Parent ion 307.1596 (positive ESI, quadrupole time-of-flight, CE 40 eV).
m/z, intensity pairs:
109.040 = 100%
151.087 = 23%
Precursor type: [M+H]+
Possible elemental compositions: C12H23FN4O2S (-0.8 ppm), C9H21F3N4O4 (+2.7 ppm), C15H22N4OS (+2.9 ppm), C14H26O5S (+7.3 ppm), C8H19FN10S (+7.9 ppm); 26 CHNOPSFCl formulas within 10 ppm
Neutral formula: C15H22N4OS
What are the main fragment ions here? 151.087 C8H11N2O+; 109.040 C5H5N2O+
Output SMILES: CCc1cnc(CN(C)C(=O)c2cn(C(C)C)nc2C)s1
